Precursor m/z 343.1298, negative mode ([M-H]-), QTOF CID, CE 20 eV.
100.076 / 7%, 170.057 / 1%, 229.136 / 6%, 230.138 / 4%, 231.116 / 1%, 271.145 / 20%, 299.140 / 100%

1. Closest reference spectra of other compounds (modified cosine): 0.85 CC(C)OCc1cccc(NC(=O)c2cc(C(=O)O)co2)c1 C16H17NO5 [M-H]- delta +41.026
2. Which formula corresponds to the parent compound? C18H20N2O5
3. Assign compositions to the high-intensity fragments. 299.140 C17H19N2O3-, 271.145 C16H19N2O2-, 229.136 C14H17N2O-, 100.076 C5H10NO-
4. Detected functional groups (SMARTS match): carboxylic acid; amide; benzene ring; furan
5. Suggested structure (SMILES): CC(=O)N(Cc1ccc(NC(=O)c2cc(C(=O)O)co2)cc1)C(C)C
6. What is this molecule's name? 5-[(4-{[N-(propan-2-yl)acetamido]methyl}phenyl)carbamoyl]furan-3-carboxylic acid
